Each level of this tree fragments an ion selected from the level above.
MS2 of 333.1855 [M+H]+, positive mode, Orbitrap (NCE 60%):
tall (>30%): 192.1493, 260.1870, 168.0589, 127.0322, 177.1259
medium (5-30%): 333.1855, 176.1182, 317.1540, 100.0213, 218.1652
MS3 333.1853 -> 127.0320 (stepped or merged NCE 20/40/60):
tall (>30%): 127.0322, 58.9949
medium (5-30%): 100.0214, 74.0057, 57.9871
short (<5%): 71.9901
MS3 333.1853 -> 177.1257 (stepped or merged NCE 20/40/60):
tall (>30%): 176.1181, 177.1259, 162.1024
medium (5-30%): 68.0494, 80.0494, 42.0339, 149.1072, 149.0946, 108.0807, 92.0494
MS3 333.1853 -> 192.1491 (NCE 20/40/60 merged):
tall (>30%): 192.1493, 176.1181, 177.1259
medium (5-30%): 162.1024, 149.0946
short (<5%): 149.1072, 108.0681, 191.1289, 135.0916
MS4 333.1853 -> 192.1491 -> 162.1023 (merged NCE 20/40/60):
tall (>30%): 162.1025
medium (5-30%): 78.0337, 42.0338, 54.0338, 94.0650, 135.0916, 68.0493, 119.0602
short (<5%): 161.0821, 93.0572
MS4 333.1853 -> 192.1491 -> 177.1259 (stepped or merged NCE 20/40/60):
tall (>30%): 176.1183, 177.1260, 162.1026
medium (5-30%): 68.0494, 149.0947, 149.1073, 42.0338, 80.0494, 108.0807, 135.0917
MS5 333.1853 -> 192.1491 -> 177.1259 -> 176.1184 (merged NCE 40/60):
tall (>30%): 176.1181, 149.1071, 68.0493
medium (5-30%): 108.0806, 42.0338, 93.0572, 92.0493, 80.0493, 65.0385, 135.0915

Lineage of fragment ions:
C16H25N6S+ -(C11H18N4)-> C5H7N2S+
C16H25N6S+ -(C6H10N3S)-> C10H15N3+
C16H25N6S+ -(C5H7N3S)-> C11H18N3+ -(C2H6)-> C9H12N3+
C16H25N6S+ -(C5H7N3S)-> C11H18N3+ -(CH3)-> C10H15N3+ -(H)-> C10H14N3+
Formula: C16H24N6S
Smiles: N1(c2cc(C(C)(C)C)nc(C)n2)CCN(c2nc(C)ns2)CC1
